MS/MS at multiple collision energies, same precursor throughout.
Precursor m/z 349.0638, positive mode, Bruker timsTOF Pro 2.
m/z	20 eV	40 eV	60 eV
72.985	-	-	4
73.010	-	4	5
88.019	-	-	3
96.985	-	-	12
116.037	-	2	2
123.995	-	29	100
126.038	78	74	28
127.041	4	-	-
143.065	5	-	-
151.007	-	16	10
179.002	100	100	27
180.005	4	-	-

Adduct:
[M+H]+
Determine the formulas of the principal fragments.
126.038 C6H8NS+, 123.995 C6H3ClN+
Deduce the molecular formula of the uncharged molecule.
C14H13ClN6OS
Output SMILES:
O=C(NC(C)c1nc(C)cs1)c1ccc(-n2cnnn2)cc1Cl
